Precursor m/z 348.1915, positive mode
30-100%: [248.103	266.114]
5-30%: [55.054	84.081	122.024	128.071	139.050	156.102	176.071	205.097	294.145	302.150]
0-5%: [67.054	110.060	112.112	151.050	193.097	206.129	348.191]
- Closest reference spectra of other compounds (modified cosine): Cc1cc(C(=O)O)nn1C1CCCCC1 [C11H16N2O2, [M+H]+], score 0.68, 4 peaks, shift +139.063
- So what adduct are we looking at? [M+H]+
- What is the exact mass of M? 347.1845
- Deduce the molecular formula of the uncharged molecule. C18H25N3O4
- Fragment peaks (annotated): 294.145 C14H20N3O4+, 266.114 C12H16N3O4+, 248.103 C12H14N3O3+, 139.050 C6H7N2O2+, 55.054 C4H7+
- Are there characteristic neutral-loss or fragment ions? 84.081 = tetrahydropyridinium (piperidine type)
- Note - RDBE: 8
- Which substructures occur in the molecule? amide; carbamate; pyridine; piperidine
- Deduced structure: CCOC(=O)N1CCC(NC(=O)c2ccnc(OCC3CC3)c2)CC1
- MS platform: Orbitrap ID-X
- Collision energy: 30% (normalized)
